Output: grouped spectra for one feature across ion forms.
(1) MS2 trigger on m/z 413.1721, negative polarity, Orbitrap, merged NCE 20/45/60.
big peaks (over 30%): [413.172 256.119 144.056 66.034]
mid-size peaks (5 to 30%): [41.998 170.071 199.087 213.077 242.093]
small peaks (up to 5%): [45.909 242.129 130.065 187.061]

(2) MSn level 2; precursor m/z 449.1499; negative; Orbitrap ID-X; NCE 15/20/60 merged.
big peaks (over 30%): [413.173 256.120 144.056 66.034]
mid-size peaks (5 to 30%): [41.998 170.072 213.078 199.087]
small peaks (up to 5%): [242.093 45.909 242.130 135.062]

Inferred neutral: 414.1794 from 413.1721 as [M-H]-; 414.1805 from 449.1499 as [M+Cl]-
1. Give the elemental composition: C23H22N6O2
2. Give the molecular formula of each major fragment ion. from the [M-H]- precursor, 256.119 C13H14N5O-; 199.087 C12H11N2O-; 144.056 C8H6N3-; 66.034 C4H4N-; 41.998 CNO-
3. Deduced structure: O=C(Cc1c[nH]c2ccccc12)N1CCN(C(=O)c2cc(-c3ccncc3)n[nH]2)CC1
4. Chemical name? 2-(1H-INDOL-3-YL)-1-{4-[5-(PYRIDIN-4-YL)-1H-PYRAZOLE-3-CARBONYL]PIPERAZIN-1-YL}ETHAN-1-ONE
